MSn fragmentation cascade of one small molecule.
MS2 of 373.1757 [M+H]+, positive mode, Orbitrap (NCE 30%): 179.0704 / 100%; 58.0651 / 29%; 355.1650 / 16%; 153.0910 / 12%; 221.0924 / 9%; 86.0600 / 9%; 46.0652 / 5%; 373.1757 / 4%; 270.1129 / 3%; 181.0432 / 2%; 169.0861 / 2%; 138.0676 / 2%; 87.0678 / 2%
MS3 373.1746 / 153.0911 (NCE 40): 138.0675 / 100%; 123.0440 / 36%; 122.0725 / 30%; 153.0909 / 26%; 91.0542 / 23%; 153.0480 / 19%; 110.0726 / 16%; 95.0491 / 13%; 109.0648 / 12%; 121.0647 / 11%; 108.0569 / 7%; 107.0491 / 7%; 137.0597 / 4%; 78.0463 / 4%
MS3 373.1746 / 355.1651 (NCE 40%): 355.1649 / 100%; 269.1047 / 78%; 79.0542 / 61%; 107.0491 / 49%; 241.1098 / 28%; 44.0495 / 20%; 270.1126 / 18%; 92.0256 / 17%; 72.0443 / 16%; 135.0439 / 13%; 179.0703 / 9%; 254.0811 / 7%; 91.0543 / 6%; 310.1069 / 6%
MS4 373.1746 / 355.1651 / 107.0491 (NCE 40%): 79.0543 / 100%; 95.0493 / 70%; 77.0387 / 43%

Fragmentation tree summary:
C20H25N2O5+, minus C11H12N2O3 gives C9H13O2+
C20H25N2O5+, minus H2O gives C20H23N2O4+, minus C13H16N2O3 gives C7H7O+
1. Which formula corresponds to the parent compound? C20H24N2O5
2. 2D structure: COc1cc(C(=O)Nc2cccc(OCC(=O)N(C)C)c2)cc(OC)c1C
